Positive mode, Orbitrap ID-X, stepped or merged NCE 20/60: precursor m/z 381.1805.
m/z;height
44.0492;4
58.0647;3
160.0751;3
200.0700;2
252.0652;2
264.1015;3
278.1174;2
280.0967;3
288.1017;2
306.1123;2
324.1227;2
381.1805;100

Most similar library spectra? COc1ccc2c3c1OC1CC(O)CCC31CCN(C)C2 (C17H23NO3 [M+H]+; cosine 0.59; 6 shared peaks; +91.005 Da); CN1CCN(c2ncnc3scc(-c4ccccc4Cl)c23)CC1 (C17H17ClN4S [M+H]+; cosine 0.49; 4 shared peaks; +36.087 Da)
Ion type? [M+H]+
State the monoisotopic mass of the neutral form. 380.1736
What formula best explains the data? C22H24N2O4
Does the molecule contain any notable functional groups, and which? lactam, ketone, phenol, tertiary amine, benzene ring
Tentative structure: CN1CCC23C(=O)CC4C(=CCOC5CC(=O)N(c6c(O)cccc62)C3C54)C1
Structure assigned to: Vomicine
Most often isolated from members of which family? Loganiaceae
